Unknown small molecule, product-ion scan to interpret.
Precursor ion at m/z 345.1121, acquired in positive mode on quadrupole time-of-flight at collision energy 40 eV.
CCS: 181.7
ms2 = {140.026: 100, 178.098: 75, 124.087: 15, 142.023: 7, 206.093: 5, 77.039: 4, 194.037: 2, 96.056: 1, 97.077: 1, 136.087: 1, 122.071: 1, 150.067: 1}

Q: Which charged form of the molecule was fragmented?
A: [M+H]+
Q: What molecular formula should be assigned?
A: C17H17ClN4O2
Q: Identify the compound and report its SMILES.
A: O=C1CC(C(=O)N2CCCc3n[nH]cc32)CN1c1ccccc1Cl
